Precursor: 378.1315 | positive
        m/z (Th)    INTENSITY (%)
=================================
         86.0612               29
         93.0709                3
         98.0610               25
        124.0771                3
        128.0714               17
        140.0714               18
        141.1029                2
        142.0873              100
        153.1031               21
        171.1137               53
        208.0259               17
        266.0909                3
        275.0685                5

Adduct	[M+H]+
Formula	C18H23N3O2S2
Fragments	208.0259 C10H10NS2+; 171.1137 C8H15N2O2+; 153.1031 C8H13N2O+; 142.0873 C7H12NO2+; 140.0714 C7H10NO2+; 128.0714 C6H10NO2+; 98.0610 C5H8NO+; 86.0612 C4H8NO+
Groups	lactam, alcohol, tertiary amine, thiophene, thiazole
Smiles	Cc1nc(-c2cc3c(s2)CCN(CC(O)CN2CCCC2=O)C3)cs1
Instrument	Bruker timsTOF Pro 2
Collision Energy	40 eV
Ccs	194.4
